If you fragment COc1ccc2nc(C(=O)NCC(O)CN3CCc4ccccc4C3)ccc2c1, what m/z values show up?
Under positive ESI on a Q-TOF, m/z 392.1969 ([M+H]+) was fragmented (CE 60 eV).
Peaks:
[186.056  4 C11H8NO2+ / 172.113  10 C12H14N+ / 170.098  5 C12H12N+ / 158.061  100 C10H8NO+ / 146.097  15 C10H12N+ / 143.037  3 C9H5NO+ / 131.073  3 C9H9N+ / 130.066  3 C9H8N+ / 119.086  3 C9H11+ / 117.070  5 C9H9+ / 115.055  3 C9H7+ / 105.070  6 C8H9+]
Ion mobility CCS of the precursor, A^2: 200.8
